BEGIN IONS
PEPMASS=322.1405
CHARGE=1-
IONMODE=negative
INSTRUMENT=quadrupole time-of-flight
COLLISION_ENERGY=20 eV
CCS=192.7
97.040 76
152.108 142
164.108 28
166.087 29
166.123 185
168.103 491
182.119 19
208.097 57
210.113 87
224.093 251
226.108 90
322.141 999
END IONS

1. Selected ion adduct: [M-H]-
2. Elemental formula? C15H21N3O5
3. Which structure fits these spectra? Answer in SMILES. N1(C(=O)COCc2nc(C)no2)C(C(=O)O)CC2CCCCC21
